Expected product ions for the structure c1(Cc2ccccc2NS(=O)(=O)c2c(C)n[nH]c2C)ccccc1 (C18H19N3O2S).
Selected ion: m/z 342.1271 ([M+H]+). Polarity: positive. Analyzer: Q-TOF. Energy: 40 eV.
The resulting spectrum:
# S > 30 %
91.055 [C7H7+], 96.069 [C5H8N2+], 182.097 [C13H12N+], 183.105 [C13H13N+]
# M 5–30 %
106.066 [C7H8N+], 159.022 [C5H7N2O2S+], 167.074
